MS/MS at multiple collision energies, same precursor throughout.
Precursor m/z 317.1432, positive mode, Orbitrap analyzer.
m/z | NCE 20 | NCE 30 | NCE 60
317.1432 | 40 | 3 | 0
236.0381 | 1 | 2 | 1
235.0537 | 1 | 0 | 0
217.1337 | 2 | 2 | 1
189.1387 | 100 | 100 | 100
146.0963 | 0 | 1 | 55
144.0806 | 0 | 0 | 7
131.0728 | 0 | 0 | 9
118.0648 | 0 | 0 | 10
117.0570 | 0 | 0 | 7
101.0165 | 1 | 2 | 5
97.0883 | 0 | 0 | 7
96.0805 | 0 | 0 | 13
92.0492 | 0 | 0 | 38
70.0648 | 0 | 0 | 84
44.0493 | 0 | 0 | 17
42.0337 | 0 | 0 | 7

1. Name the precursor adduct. [M+H]+
2. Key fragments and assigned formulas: 189.1387 C12H17N2+, 146.0963 C10H12N+, 118.0648 C8H8N+, 96.0805 C6H10N+, 92.0492 C6H6N+, 70.0648 C4H8N+, 44.0493 C2H6N+
3. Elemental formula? C16H20N4OS
4. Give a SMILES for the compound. O=C(CN1CCC(Cc2cccnc2)CC1)Nc1nccs1
